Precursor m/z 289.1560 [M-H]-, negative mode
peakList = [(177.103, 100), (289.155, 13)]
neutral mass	290.1630
candidate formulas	C16H22N2O3 (+0.8 ppm), C14H24F2N2S (+1.6 ppm), C16H25ClF2 (+6.9 ppm); 14 CHNOPSFCl formulas within 10 ppm
formula	C16H22N2O3
fragments	177.103 C10H13N2O-
groups	amide, phenol, alcohol, aniline nitrogen, benzene ring, piperazine
name	3-[4-(1-hydroxycyclopentanecarbonyl)piperazin-1-yl]phenol
smiles	C1CCC(O)(C(=O)N2CCN(c3cccc(O)c3)CC2)C1
instrument	Bruker timsTOF Pro 2
collision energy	20 eV
ccs	178.4
